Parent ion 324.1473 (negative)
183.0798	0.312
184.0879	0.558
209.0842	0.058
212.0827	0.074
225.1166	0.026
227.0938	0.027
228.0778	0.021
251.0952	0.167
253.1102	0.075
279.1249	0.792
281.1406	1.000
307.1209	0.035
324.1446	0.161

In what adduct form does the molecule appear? [M-H]-. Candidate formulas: C17H19N5O2 (+2.2 ppm), C12H25FN3O4P (-6.4 ppm), C11H24ClN5O4 (+8.9 ppm); 31 CHNOPSFCl formulas within 10 ppm. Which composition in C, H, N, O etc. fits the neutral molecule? C17H19N5O2. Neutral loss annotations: H3N (ammonia) to 307.1209; CHNO (isocyanic acid) to 281.1406; CH3NO (formamide (or NH3 + CO)) to 279.1249. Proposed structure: NC(=O)C1CCCN1C(=O)c1ccc(-c2nc(C3CC3)n[nH]2)cc1. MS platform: Bruker timsTOF Pro 2. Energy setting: 40 eV. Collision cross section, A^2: 189.8.
